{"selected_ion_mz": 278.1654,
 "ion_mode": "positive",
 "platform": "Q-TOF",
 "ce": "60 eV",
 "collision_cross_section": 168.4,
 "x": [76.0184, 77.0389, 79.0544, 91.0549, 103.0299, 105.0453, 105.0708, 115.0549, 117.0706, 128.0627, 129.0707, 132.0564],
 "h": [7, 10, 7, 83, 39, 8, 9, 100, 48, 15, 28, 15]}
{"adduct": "[M+H]+", "formula": "C18H19N3", "groups": "aniline nitrogen; nitrile; benzene ring; pyridine", "smiles": "CC(C)C1c2ccccc2CCN1c1cccc(C#N)n1"}
